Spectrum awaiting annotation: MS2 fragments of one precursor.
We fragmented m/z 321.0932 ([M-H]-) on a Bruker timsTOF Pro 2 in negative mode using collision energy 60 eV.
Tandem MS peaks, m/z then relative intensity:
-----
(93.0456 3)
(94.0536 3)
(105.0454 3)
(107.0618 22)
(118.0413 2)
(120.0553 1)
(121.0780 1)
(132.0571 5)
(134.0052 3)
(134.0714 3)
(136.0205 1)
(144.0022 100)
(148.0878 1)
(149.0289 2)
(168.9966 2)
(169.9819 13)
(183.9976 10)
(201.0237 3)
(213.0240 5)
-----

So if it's [M-H]-, the molecule itself is 321.0932 + 1.0073 = 322.1005 Da.
Formula: C15H16ClFN4O, +2.5 ppm, RDBE 9 (one of 68 candidates at 10 ppm).
Sub-formulas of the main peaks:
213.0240 C9H7ClFN2O-, loss of C6H8N2
201.0237 C8H7ClFN2O-, loss of C7H8N2
183.9976 C8H4ClFNO-, loss of C7H11N3
169.9819 C7H2ClFNO-, loss of C8H13N3
144.0022 C6H4ClFN-, loss of C9H11N3O
134.0714 C7H8N3-, loss of C8H7ClFNO
134.0052 C7HFNO-, loss of C8H14ClN3
132.0571 C7H6N3-, loss of C8H9ClFNO
107.0618 C6H7N2-, loss of C9H8ClFN2O
Which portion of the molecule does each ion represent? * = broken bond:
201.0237 *N(*)CC(=O)Nc1ccc(Cl)c(F)c1
183.9976 *CC(=O)Nc1ccc(Cl)c(F)c1
169.9819 *C(=O)Nc1ccc(Cl)c(F)c1
144.0022 *Nc1ccc(Cl)c(F)c1
The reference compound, CC1CN(CC(=O)Nc2ccc(Cl)c(F)c2)Cc2c[nH]nc21, has the formula C15H16ClFN4O.
